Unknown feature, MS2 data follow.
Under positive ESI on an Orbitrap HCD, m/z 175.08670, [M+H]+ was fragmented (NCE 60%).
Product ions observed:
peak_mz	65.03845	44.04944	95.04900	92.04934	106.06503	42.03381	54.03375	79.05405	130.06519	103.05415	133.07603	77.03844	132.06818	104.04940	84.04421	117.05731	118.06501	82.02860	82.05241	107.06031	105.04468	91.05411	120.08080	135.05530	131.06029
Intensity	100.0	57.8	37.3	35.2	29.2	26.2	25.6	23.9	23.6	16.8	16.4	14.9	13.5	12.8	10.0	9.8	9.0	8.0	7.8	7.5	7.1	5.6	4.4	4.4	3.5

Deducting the [M+H]+ adduct from the precursor gives 175.08670 - 1.0073 = 174.0794 Da.
Only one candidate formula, C10H10N2O, falls inside +/-5 ppm (+0.6 ppm; RDBE 7).
Annotated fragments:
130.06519 C9H8N+, loss of formamide (or NH3 + CO) (CH3NO)
106.06503 C7H8N+, loss of C3H3NO
92.04934 C6H6N+, loss of C4H5NO
79.05405 C6H7+, loss of C4H4N2O
54.03375 C3H4N+, loss of C7H7NO
44.04944 C2H6N+, loss of C8H5NO
42.03381 C2H4N+, loss of C8H7NO
Which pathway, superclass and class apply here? Alkaloids; Anthranilic acid alkaloids
Natural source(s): Homo sapiens
Final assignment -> edaravone, C10H10N2O, c1ccccc1N1N=C(C)CC1=O
